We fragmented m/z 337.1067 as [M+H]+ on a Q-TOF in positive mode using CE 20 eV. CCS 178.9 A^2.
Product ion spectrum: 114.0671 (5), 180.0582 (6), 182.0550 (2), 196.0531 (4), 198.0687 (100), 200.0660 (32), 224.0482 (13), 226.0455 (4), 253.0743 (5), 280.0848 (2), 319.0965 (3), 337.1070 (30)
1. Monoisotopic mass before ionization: 336.0989
2. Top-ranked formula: C15H17ClN4O3
3. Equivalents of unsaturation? 9
4. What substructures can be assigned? urea, benzene ring, morpholine, aryl chloride
5. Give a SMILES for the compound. O1CCN(C(=O)NCc2nonc2C)CC1c1ccc(Cl)cc1
